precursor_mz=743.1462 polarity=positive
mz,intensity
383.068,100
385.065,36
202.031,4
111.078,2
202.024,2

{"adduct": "[2M+Na]+", "formula": "C17H14ClFN4O2", "fragments": "383.068 C17H14ClFN4NaO2+", "smiles": "Cn1c(NC(=O)CNC(=O)c2ccccc2F)nc2cc(Cl)ccc21", "name": "N-(5-chloro-1-methyl-1H-1,3-benzodiazol-2-yl)-2-[(2-fluorophenyl)formamido]acetamide", "instrument": "Bruker timsTOF Pro 2", "collision_energy": "40 eV", "ccs": "252.5"}
